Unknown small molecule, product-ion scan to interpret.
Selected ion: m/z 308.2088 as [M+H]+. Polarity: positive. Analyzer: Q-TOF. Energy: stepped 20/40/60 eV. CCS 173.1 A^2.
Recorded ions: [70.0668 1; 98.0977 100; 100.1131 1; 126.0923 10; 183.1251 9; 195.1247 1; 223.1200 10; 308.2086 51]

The [M+H]+ assignment implies a neutral mass of 308.2088 - 1.0073 = 307.2015 Da.
9 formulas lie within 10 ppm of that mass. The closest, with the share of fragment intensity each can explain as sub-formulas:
C12H26FN5O3 -1.4 ppm, 100%
C15H25N5O2 +2.3 ppm, 100%
C13H30N3O3P -3.1 ppm, 100%
C14H30ClN3O2 -3.7 ppm, 86%
C10H26ClN9 +5.1 ppm, 86%
Fragment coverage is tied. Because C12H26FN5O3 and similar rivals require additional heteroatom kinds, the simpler C15H25N5O2 is chosen (+2.3 ppm; RDBE 6).
The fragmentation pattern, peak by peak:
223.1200 C10H15N4O2+, loss of C5H11N
183.1251 C8H15N4O+, loss of C7H11NO
126.0923 C7H12NO+, loss of C8H14N4O
98.0977 C6H12N+, loss of C9H14N4O2
Proposed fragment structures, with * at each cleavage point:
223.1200 *CC(=O)N1CC(OC)CC1c1nc(C)n[nH]1
183.1251 *N1CC(OC)CC1c1nc(C)n[nH]1
126.0923 *C(=O)CN(CC)C1CC1
98.0977 *CN(CC)C1CC1
Formula C15H25N5O2 - structure CCN(CC(=O)N1CC(OC)CC1c1nc(C)n[nH]1)C1CC1.
